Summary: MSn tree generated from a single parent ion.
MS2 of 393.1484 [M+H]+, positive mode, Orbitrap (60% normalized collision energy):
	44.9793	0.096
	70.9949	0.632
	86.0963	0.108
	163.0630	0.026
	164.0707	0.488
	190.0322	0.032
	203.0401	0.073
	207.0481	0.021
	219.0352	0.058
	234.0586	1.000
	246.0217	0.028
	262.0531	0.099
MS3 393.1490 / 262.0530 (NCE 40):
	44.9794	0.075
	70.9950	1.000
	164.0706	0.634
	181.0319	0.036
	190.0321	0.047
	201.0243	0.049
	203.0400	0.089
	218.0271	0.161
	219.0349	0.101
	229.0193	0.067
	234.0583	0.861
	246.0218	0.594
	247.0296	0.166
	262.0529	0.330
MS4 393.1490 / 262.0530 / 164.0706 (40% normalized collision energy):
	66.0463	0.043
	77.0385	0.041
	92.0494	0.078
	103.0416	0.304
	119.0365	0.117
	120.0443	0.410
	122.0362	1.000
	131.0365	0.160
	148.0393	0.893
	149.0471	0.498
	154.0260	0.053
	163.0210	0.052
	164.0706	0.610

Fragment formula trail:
C19H25N2O5S+, minus C6H13NO2 gives C13H12NO3S+
1. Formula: C19H24N2O5S
2. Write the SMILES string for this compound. COc1cccc(-c2nc(CC(=O)NC(CC(C)C)C(=O)O)cs2)c1OC
